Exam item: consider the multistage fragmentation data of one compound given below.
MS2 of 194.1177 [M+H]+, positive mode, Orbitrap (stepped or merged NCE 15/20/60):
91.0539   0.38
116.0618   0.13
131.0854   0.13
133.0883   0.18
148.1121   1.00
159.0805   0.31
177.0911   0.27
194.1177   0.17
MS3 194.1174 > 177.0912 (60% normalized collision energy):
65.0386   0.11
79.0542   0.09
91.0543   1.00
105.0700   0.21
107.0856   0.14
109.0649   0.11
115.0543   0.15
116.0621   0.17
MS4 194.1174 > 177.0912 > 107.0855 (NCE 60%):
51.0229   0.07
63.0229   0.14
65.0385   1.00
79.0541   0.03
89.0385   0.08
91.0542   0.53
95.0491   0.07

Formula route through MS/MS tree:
C11H16NO2+ -(H3N)-> C11H13O2+ -(C3H2O2)-> C8H11+
Molecular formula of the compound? C11H15NO2. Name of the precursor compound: 2-amino-3-(3,4-dimethylphenyl)propanoic acid. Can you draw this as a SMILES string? Cc1ccc(CC(N)C(=O)O)cc1C.
